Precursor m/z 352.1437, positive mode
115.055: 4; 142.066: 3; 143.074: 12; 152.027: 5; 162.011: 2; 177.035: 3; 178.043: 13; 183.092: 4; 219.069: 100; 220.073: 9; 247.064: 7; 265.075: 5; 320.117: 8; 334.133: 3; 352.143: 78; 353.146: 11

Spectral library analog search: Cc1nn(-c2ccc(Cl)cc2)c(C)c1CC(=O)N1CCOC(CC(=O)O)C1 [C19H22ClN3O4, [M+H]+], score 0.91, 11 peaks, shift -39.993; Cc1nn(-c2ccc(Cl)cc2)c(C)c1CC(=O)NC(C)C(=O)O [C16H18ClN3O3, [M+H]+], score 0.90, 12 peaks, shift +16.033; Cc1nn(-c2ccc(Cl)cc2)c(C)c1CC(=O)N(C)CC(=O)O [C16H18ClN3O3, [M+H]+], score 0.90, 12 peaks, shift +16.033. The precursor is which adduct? [M+H]+. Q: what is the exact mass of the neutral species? 351.1350. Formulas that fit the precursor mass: C10H24F2N3O6P (-1.9 ppm), C17H22ClN3O3 (+4.1 ppm), C11H23F2NO9 (+6.7 ppm); 65 CHNOPSFCl formulas within 10 ppm. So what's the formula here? C17H22ClN3O3. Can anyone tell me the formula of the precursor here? C17H23ClN3O3+. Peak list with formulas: 334.133 C17H21ClN3O2+, 320.117 C16H19ClN3O2+, 247.064 C13H12ClN2O+, 219.069 C12H12ClN2+, 183.092 C12H11N2+. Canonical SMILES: COCC(CO)NC(=O)Cc1c(C)nn(-c2ccc(Cl)cc2)c1C. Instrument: Bruker timsTOF Pro 2. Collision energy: 20/40/60 eV combined.
